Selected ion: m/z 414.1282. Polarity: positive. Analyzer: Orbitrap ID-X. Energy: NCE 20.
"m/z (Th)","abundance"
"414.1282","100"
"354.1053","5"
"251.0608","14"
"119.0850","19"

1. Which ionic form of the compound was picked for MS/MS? [M+H]+
2. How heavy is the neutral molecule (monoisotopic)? 413.1209
3. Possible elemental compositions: C21H20FN3O3S (0.0 ppm), C15H20ClN7O5 (-1.3 ppm), C19H22F2NO5P (+1.3 ppm), C9H20F5N9S2 (+1.4 ppm), C10H22F3N5O7S (+4.2 ppm); 88 CHNOPSFCl formulas within 5 ppm
4. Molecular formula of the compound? C21H20FN3O3S
5. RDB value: 13
6. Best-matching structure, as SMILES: COC(=O)C(CCSC)NC(=O)c1cc(-c2ccccn2)nc2cc(F)ccc12
